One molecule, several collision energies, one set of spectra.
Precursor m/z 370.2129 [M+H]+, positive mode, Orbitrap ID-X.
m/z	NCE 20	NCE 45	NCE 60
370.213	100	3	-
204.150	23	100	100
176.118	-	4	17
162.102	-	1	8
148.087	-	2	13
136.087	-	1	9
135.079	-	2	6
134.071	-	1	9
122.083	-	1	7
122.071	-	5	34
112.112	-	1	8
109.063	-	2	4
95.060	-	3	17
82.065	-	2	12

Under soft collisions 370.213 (C21H28N3O3+) leads; under hard collisions 204.150 (C12H18N3+) leads.
fragments	204.150 C12H18N3+; 176.118 C10H14N3+; 148.087 C8H10N3+; 122.071 C6H8N3+; 95.060 C5H7N2+; 82.065 C5H8N+
formula	C21H27N3O3
name	Pirodavir
smiles	n1nc(N2CCC(CCOc3ccc(C(=O)OCC)cc3)CC2)ccc1C
